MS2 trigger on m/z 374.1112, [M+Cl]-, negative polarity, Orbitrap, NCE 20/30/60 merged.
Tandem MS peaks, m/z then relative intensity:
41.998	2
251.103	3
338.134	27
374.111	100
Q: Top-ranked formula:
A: C15H21N3O6
Q: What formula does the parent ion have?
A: C15H21ClN3O6-
Q: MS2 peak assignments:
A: 338.134 C15H20N3O6-
Q: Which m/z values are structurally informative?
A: 41.998 = cyanate
Q: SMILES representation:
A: O=C(NCCO)c1cc(C(=O)NCCO)cc(C(=O)NCCO)c1
Q: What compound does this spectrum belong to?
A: LM 22A4
